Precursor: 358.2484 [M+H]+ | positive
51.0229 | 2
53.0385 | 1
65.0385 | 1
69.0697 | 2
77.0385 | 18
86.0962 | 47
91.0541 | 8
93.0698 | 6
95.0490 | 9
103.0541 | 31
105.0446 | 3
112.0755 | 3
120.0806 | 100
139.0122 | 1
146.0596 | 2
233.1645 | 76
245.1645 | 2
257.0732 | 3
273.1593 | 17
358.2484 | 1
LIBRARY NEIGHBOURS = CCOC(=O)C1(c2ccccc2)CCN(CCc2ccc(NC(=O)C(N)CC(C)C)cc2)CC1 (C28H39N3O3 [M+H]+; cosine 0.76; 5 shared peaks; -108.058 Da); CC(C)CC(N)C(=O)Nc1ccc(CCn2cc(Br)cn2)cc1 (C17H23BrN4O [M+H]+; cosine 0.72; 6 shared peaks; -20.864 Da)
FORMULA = C21H31N3O2
FRAGMENTS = 273.1593 C16H21N2O2+, 233.1645 C14H21N2O+, 120.0806 C8H10N+, 103.0541 C8H7+, 95.0490 C6H7O+, 91.0541 C7H7+, 86.0962 C5H12N+, 77.0385 C6H5+
SMILES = O=C(NC1CCCCC1)NC(Cc1ccccc1)C(=O)N1CCCCC1
INSTRUMENT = Orbitrap ID-X, MSn scans merged into one pseudo-MS2
COLLISION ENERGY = NCE 15/20/40/60 merged
